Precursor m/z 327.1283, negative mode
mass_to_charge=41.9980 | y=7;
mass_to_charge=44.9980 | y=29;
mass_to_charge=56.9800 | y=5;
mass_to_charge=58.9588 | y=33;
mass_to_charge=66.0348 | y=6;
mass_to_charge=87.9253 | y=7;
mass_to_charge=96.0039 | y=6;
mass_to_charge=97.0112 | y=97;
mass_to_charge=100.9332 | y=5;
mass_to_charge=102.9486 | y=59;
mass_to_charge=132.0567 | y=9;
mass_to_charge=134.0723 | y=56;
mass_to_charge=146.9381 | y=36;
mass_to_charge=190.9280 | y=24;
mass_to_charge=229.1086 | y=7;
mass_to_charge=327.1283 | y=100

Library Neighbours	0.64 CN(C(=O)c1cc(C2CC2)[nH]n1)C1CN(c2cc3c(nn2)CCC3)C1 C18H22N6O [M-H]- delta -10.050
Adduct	[M-H]-
Formula	C17H20N4OS
Fragments	229.1086 C12H13N4O-; 134.0723 C7H8N3-; 132.0567 C7H6N3-; 97.0112 C5H5S-; 96.0039 C5H4S-; 66.0348 C4H4N-; 41.9980 CNO-
Diagnostic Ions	41.9980 = cyanate
Rdbe	10
Groups	amide, pyrrolidine, thiophene, pyrimidine
Name	N-(1-{5H,6H,7H-CYCLOPENTA[D]PYRIMIDIN-4-YL}PYRROLIDIN-3-YL)-5-METHYLTHIOPHENE-2-CARBOXAMIDE
Smiles	Cc1ccc(C(=O)NC2CCN(c3ncnc4c3CCC4)C2)s1
Instrument	Orbitrap ID-X, MSn scans merged into one pseudo-MS2
Collision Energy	NCE 20/30/40/60 merged
